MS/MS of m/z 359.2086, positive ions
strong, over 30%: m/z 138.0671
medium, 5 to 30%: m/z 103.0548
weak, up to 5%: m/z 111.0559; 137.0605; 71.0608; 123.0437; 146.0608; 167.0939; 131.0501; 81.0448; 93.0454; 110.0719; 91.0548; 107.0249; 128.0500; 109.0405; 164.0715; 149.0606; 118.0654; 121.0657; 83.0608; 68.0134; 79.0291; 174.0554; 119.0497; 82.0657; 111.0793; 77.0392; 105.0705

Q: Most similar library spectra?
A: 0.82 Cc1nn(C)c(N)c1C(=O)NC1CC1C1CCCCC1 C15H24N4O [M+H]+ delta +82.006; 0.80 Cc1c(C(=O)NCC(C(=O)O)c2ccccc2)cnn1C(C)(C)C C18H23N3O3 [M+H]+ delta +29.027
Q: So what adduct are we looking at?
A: [M+H]+
Q: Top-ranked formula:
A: C19H26N4O3
Q: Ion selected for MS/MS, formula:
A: C19H27N4O3+
Q: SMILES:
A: CCOc1cc2c(cc1OCC)CN(C(=O)c1c(C)nn(C)c1N)CC2
Q: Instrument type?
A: Bruker timsTOF Pro 2
Q: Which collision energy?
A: 60 eV
Q: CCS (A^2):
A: 197.6
